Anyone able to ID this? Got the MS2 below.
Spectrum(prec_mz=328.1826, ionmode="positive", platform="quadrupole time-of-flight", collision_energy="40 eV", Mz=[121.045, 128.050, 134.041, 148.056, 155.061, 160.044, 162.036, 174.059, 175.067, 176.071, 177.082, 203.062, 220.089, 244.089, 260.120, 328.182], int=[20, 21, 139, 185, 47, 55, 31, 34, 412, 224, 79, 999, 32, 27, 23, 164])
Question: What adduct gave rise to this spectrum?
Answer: [M+H]+
Question: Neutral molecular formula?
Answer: C19H22FN3O
Question: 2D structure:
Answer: Cn1cc(-c2ccc(F)c(C(=O)NC3CC3C3CCCC3)c2)cn1
Question: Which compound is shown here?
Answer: N-(2-cyclopentylcyclopropyl)-2-fluoro-5-(1-methyl-1H-pyrazol-4-yl)benzamide
